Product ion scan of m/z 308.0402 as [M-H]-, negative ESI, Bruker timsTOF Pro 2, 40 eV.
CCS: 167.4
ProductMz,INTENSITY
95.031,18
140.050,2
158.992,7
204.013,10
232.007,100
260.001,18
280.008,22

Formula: C14H12FNO4S
Precursor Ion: C14H11FNO4S-
Fragments: 280.008 C12H7FNO4S-; 260.001 C12H6NO4S-; 232.007 C11H6NO3S-; 158.992 C6H4FO2S-; 95.031 C6H4F-
Neutral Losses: C2H4 (ethylene) to 280.008
Smiles: O=S(=O)(Nc1ccc2c(c1)OCCO2)c1ccccc1F
